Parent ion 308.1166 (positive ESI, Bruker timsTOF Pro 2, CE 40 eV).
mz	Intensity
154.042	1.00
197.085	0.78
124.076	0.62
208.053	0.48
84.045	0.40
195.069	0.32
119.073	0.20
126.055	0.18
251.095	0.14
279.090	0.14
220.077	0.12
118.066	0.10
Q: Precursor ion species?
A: [M+H]+
Q: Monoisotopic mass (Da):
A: 307.1088
Q: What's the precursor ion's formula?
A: C15H19ClN3O2+
Q: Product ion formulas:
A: 208.053 C11H11ClNO+, 197.085 C10H14ClN2+, 154.042 C8H9ClN+, 124.076 C7H10NO+, 84.045 C4H6NO+
Q: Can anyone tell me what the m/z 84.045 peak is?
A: C4H6NO+
Q: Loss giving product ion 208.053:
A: C4H8N2O
Q: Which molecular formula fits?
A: C15H18ClN3O2
Q: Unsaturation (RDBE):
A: 8
Q: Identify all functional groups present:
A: amide, lactam, aniline nitrogen, benzene ring, piperazine, aryl chloride
Q: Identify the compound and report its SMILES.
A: O=C1CC(C(=O)N2CCN(c3ccccc3Cl)CC2)CN1
